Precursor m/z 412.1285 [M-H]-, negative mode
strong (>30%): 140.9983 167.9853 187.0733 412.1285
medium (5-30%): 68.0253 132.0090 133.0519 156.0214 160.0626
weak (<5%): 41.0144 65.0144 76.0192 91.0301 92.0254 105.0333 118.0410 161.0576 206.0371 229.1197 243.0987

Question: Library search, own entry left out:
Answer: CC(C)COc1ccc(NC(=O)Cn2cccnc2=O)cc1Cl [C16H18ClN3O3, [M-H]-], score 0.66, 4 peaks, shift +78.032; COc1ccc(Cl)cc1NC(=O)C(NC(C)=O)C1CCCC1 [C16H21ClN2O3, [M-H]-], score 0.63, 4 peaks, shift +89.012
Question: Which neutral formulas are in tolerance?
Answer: C19H20ClN7O2 (-2.2 ppm), C16H23N5O6S (-2.7 ppm), C14H17F2N9O4 (-3.3 ppm), C17H19ClF3N7 (+3.7 ppm); 83 CHNOPSFCl formulas within 5 ppm
Question: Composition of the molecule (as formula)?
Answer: C19H20ClN7O2
Question: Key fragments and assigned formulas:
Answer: 187.0733 C8H7N6-, 167.9853 C7H3ClNO2-, 160.0626 C7H6N5-, 132.0090 C7H2NO2-, 68.0253 C2H2N3-
Question: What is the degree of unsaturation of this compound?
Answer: 13
Question: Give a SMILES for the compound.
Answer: N(C(=O)C1CCCN(c2cc(-n3cncn3)ncn2)C1)c1cc(Cl)ccc1OC
Question: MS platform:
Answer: Orbitrap ID-X, MSn scans merged into one pseudo-MS2
Question: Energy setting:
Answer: stepped or merged NCE 20/40/45/60
